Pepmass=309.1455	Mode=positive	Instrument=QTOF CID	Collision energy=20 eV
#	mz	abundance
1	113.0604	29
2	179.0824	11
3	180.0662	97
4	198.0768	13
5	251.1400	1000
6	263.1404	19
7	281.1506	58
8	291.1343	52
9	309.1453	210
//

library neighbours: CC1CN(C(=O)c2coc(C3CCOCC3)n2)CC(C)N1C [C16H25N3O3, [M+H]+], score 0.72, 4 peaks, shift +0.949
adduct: [M+H]+
candidate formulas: C13H25O6P (-2.1 ppm), C15H20N2O5 (+3.3 ppm), C14H21N4O2P (-6.5 ppm), C16H21FN2OS (+7.7 ppm); 34 CHNOPSFCl formulas within 10 ppm
formula: C15H20N2O5
smiles: CC1(C)COC(=O)C1NC(=O)c1coc(C2CCOCC2)n1
